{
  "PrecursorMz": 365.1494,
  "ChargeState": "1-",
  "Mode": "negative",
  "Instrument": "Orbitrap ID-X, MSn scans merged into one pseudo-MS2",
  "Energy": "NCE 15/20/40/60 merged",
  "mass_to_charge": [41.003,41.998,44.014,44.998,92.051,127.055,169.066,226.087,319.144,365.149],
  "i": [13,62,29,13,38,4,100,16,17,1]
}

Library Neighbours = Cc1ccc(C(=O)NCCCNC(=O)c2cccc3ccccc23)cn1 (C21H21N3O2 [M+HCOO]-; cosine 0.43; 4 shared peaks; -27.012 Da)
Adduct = [M+HCOO]-
Formula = C20H20N2O2
Fragments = 319.144 C20H19N2O2-; 226.087 C14H12NO2-; 169.066 C12H9O-; 127.055 C10H7-; 92.051 C6H6N-; 44.014 CH2NO-; 41.998 CNO-; 41.003 C2HO-
Smiles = c1cccc(NC(=O)NCCC(O)c2cccc3ccccc23)c1
